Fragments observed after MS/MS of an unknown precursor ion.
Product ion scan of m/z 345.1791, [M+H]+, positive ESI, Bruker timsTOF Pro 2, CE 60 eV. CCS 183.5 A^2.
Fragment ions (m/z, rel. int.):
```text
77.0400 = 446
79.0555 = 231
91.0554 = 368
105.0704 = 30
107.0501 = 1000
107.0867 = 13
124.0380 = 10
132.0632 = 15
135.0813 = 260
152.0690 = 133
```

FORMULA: C17H23F3N2O2
SMILES: CCOc1cccc(CNC2CCC(C(F)(F)F)N(C(C)=O)C2)c1
